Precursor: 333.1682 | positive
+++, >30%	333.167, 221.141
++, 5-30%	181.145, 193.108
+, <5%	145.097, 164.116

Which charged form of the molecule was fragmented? [M+H]+
Candidate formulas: C14H25ClN4O3 (-1.8 ppm), C15H20N6O3 (+3.7 ppm), C10H26F2N6S2 (-5.8 ppm), C10H20F4N6O2 (+7.6 ppm), C12H21F5N4O (-7.9 ppm); 46 CHNOPSFCl formulas within 10 ppm
Identify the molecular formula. C15H20N6O3
Formula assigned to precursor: C15H21N6O3+
Give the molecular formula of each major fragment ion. 221.141 C11H17N4O+, 193.108 C9H13N4O+, 181.145 C9H17N4+, 164.116 C9H14N3+
Best-matching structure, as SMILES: CC(NC(=O)Cn1[nH]c(=O)ccc1=O)c1nnc2n1CCCCC2
Instrument: Bruker timsTOF Pro 2
Energy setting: 20 eV
Collision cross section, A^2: 172.6
